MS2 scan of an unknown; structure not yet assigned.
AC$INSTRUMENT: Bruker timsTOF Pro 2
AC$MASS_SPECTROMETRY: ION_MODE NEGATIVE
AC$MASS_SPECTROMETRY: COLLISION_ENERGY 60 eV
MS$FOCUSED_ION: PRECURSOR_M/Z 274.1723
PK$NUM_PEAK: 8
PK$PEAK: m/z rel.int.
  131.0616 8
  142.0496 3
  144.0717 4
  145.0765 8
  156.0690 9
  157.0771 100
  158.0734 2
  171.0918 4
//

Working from [M-H]-: M = 274.1723 + 1.0073 = 275.1796 Da.
Against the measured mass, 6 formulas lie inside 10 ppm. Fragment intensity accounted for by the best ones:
C16H22FN3 -0.7 ppm, 95%
C6H20F3N9 +0.7 ppm, 76%
C13H23F2N3O -4.9 ppm, 4%
C11H25N5OS +5.8 ppm, 3%
C15H27ClFN -7.4 ppm, 77%
Peak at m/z 156.0690: consistent with C10H8N2- from C16H22FN3, impossible for C15H27ClFN.
The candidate C16H22FN3 wins on explained fragment intensity; error -0.7 ppm, RDBE 7.
Peak-by-peak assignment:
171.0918 C11H11N2-, loss of C5H10FN
157.0771 C10H9N2-, loss of C6H12FN
156.0690 C10H8N2-, loss of C6H13FN
145.0765 C9H9N2-, loss of C7H12FN
131.0616 C8H7N2-, loss of C8H14FN
Pieces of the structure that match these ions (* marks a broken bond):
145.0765 *C(*)c1nc2cc(C)ccc2[nH]1
131.0616 *c1nc2cc(C)ccc2[nH]1
Formula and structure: C16H22FN3; N1(CCCF)CCCC(c2nc3cc(C)ccc3[nH]2)C1
